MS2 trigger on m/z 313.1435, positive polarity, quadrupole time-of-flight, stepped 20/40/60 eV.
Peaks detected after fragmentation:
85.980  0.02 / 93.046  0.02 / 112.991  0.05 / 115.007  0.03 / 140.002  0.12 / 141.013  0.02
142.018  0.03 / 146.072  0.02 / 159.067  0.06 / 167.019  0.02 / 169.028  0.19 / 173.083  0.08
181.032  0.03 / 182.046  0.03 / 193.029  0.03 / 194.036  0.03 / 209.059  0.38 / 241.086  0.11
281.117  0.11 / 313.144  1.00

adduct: [M+H]+
candidate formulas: C10H14F2N10 (-2.8 ppm), C14H21ClN4O2 (+2.9 ppm), C20H21FS (+4.6 ppm); 40 CHNOPSFCl formulas within 10 ppm
formula: C14H21ClN4O2
smiles: COC1(C)CN(c2ncc(Cl)c(N3CC(C)(OC)C3)n2)C1
